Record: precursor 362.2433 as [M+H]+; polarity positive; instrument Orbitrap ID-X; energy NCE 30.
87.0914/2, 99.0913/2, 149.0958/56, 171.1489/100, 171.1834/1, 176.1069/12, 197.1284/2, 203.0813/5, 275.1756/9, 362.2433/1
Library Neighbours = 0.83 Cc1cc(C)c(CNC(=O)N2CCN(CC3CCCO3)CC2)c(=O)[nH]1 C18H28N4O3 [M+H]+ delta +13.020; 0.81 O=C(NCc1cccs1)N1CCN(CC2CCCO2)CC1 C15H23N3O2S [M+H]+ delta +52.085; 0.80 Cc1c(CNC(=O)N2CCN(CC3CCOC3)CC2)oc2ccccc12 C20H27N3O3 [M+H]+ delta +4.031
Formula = C20H31N3O3
Fragments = 275.1756 C16H23N2O2+, 203.0813 C11H11N2O2+, 176.1069 C11H14NO+, 171.1489 C9H19N2O+, 149.0958 C10H13O+
Rdbe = 7
Smiles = COc1ccc(C)cc1C(C)NC(=O)N1CCN(C2CCOCC2)CC1
